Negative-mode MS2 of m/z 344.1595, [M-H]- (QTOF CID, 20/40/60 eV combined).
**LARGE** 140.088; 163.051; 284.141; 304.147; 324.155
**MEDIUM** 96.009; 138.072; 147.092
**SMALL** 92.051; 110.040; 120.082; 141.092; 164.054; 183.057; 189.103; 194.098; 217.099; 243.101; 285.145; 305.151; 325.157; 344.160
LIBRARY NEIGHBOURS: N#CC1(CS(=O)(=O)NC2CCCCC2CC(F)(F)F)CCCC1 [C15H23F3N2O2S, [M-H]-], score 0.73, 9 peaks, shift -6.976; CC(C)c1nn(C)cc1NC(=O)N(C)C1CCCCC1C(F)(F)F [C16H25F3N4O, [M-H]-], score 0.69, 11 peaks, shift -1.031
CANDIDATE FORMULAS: C16H22F3N3O2 (+1.1 ppm), C13H23F4N3O3 (-2.3 ppm), C21H25ClFN (+2.4 ppm); 47 CHNOPSFCl formulas within 10 ppm
FORMULA: C16H22F3N3O2
RDBE: 6
SMILES: O=C(CCc1nc(C2CC2)no1)NC1CCCCC1CC(F)(F)F
NAME: 3-(3-cyclopropyl-1,2,4-oxadiazol-5-yl)-N-[(1S,2S)-2-(2,2,2-trifluoroethyl)cyclohexyl]propanamide
